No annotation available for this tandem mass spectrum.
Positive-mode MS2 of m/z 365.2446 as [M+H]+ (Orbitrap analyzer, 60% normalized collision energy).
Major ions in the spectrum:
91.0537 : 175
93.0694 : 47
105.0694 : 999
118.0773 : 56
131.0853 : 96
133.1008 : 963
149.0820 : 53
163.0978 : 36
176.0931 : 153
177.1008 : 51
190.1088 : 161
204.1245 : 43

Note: [M+H]+ assumed; M = 365.2446 - 1.0073 = 364.2373 Da.
Formula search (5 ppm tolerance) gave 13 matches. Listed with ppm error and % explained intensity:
C21H28N6 -0.6 ppm, 100%
C23H31F3 -1.3 ppm, 82%
C18H29FN6O -3.7 ppm, 100%
Tied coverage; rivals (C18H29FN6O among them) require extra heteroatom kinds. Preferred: C21H28N6, -0.6 ppm, RDBE 11.
Can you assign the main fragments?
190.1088 C9H12N5+, loss of C12H17N
176.0931 C8H10N5+, loss of C13H19N
133.1008 C10H13+, loss of C11H16N6
105.0694 C8H9+, loss of C13H20N6
91.0537 C7H7+, loss of C14H22N6; benzyl/tropylium
Fragment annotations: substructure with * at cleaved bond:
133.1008 *Cc1ccc(C(C)C)cc1
91.0537 *Cc1ccc(*)cc1
The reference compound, CCc1nnc2cc(N3CCN(Cc4ccc(C(C)C)cc4)CC3)cnn12, has the formula C21H28N6.
